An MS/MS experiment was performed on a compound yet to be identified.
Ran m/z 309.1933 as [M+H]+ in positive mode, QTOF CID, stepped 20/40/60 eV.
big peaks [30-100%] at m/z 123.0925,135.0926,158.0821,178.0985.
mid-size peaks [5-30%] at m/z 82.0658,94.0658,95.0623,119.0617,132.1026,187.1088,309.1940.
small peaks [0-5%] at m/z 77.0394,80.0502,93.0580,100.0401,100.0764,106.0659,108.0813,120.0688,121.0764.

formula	C15H24N4O3
groups	alcohol, methoxy, urea, pyrrolidine, pyrazole
smiles	COC1CC(CO)N(C(=O)NCc2c(C3CC3)cnn2C)C1
